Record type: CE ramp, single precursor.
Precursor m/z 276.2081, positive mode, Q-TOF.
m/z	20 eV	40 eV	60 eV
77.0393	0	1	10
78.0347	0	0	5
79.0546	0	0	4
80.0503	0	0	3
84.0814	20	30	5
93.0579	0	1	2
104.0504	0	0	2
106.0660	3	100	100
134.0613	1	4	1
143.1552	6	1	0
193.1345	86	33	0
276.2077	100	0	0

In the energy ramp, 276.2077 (C16H26N3O+) starts as the base peak and 106.0660 (C7H8N+) ends as it.
{"adduct": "[M+H]+", "fragments": "193.1345 C11H17N2O+, 106.0660 C7H8N+, 84.0814 C5H10N+", "formula": "C16H25N3O", "smiles": "CCCN(C(=O)CCc1ccncc1)C1CCNCC1"}
